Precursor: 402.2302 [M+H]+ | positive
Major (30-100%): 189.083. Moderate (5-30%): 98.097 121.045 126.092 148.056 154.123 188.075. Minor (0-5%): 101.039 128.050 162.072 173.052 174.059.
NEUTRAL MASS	401.2227
FORMULA	C21H28FN5O2
PRECURSOR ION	C21H29FN5O2+
RDBE	10
SMILES	Cn1ccnc1C(NC(=O)NCCCN1CCCCCC1=O)c1cccc(F)c1
NAME	3-[(3-fluorophenyl)(1-methyl-1H-imidazol-2-yl)methyl]-1-[3-(2-oxoazepan-1-yl)propyl]urea
INSTRUMENT	Bruker timsTOF Pro 2
COLLISION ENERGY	60 eV
CCS	194.3
